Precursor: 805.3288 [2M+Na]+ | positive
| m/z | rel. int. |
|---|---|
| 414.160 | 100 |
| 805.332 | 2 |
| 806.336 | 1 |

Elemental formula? C20H23F2N3O3. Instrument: Bruker timsTOF Pro 2. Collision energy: 20/40/60 eV combined. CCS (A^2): 278.6.
